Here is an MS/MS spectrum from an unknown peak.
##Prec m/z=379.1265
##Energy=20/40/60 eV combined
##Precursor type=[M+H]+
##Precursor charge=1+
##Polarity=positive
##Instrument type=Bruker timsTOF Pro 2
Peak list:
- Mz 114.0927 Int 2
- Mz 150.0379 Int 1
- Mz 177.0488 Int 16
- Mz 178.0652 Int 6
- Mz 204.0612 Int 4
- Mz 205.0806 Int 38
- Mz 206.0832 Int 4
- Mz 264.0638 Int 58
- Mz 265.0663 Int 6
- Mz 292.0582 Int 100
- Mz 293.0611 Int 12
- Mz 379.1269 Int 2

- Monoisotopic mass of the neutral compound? 378.1184
- Peak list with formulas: 292.0582 C13H14N3OS2+; 264.0638 C12H14N3S2+
- Give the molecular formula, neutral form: C17H22N4O2S2
- Anyone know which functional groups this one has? amide; aniline nitrogen; thioether; morpholine; thiophene; pyrimidine
- Annotation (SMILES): CC(Sc1nc(N)c2c3c(sc2n1)CCCC3)C(=O)N1CCOCC1
